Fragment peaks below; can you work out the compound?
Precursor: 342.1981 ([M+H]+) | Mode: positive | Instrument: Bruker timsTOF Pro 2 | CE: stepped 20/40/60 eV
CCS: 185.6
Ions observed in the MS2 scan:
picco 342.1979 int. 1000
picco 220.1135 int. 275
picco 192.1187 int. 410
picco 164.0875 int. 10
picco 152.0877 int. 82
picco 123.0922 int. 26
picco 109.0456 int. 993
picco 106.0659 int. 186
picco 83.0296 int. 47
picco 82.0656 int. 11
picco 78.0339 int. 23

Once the [M+H]+ adduct is accounted for, M = 342.1981 - 1.0073 = 341.1908 Da.
Elemental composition C20H24FN3O (+1.4 ppm, RDBE 10), picked from 31 formulas within 10 ppm.
My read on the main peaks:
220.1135 C13H15FNO+, loss of C7H10N2
192.1187 C12H15FN+, loss of C8H10N2O
152.0877 C9H11FN+, loss of C11H14N2O
109.0456 C7H6F+, loss of C13H19N3O; fluorobenzyl
Product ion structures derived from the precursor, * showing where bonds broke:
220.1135 *C(=O)C1CCCN(Cc2cccc(F)c2)C1
192.1187 *C1CCCN(Cc2cccc(F)c2)C1
109.0456 *Cc1cccc(F)c1
Confirmed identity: 1-[(3-fluorophenyl)methyl]-N-[1-(pyridin-2-yl)ethyl]piperidine-3-carboxamide, C20H24FN3O, CC(NC(=O)C1CCCN(Cc2cccc(F)c2)C1)c1ccccn1
